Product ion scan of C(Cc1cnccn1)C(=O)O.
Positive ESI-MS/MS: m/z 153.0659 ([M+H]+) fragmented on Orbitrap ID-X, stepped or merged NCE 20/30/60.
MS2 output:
52.018:11 80.049:12 94.052:9(C5H6N2+) 97.039:19 107.060:100(C6H7N2+) 108.068:17(C6H8N2+) 135.055:78(C7H7N2O+) 153.066:47(C7H9N2O2+)
